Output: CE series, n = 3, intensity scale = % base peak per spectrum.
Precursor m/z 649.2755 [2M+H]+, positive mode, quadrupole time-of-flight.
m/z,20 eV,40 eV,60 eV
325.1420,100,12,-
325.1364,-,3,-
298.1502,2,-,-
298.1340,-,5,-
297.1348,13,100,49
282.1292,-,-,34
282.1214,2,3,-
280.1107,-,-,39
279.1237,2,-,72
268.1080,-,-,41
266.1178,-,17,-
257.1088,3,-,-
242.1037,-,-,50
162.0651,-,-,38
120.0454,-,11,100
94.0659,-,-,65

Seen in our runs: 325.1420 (C16H17N6O2+) tops the low-energy scan, 120.0454 (C7H6NO+) tops the high-energy scan.
fragments: 325.1420 C16H17N6O2+, 120.0454 C7H6NO+, 94.0659 C6H8N+
formula: C16H16N6O2
smiles: COc1ccc(NC(=O)c2ccc(C)nc2)cc1-n1nnnc1C
